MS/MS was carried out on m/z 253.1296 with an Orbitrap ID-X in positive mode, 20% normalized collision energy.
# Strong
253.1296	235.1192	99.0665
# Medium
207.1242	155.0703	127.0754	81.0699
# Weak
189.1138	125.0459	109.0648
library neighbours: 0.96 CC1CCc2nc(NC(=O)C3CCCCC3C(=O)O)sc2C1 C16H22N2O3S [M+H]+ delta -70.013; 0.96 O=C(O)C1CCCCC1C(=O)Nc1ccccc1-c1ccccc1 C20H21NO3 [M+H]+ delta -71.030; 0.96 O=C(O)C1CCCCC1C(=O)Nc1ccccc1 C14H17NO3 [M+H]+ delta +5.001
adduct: [M+H]+
candidate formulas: C11H16N4O3 (+0.3 ppm), C9H18F2N4S (+1.2 ppm), C11H24O2S2 (+2.2 ppm), C8H17FN4O4 (-4.2 ppm); 5 CHNOPSFCl formulas within 5 ppm
formula: C11H16N4O3
smiles: Cc1nc(NC(=O)C2CCCC(C(=O)O)C2)n[nH]1
